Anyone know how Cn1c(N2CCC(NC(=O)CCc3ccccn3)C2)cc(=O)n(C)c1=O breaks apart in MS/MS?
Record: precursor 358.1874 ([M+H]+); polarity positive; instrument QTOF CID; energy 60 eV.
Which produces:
78.033 15
82.028 4
93.057 4
106.065 100
133.076 2
134.060 32
